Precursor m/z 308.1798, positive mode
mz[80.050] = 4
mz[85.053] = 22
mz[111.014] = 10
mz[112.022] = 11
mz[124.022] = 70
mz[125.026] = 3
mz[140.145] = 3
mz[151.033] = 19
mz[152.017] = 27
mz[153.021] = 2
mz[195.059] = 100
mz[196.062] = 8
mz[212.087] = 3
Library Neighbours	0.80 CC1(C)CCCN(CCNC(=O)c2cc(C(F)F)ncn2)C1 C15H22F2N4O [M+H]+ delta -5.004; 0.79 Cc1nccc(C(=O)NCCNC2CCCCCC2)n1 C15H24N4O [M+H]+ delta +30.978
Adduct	[M+H]+
Neutral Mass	307.1718
Candidate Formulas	C16H25N3OS (+2.2 ppm), C21H22FN (-3.6 ppm), C15H30ClNOS (-3.7 ppm); 18 CHNOPSFCl formulas within 10 ppm
Formula	C16H25N3OS
Precursor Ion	C16H26N3OS+
Fragments	195.059 C9H11N2OS+; 152.017 C7H6NOS+; 151.033 C7H7N2S+; 124.022 C6H6NS+; 112.022 C5H6NS+; 111.014 C5H5NS+; 85.053 C4H7NO+; 80.050 C5H6N+
Smiles	O=C(CSc1ccncc1)NCCNC1CCCCCC1
Name	N-[2-(cycloheptylamino)ethyl]-2-(pyridin-4-ylsulfanyl)acetamide
Instrument	Bruker timsTOF Pro 2
Collision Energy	40 eV
Ccs	173.6
